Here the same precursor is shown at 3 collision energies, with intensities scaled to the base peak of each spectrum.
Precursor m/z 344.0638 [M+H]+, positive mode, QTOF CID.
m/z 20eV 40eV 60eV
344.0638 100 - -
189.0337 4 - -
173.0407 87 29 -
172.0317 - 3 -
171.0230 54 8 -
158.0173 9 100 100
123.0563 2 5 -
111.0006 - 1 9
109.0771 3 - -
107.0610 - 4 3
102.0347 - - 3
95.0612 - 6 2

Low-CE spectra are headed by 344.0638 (C14H16ClFN3O2S+); high-CE spectra are headed by 158.0173 (C7H6ClFN+).
- What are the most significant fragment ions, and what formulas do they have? 158.0173 C7H6ClFN+
- Best-fit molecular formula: C14H15ClFN3O2S
- Structural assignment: CCN(c1ccc(Cl)cc1F)S(=O)(=O)c1cnc2n1CCC2
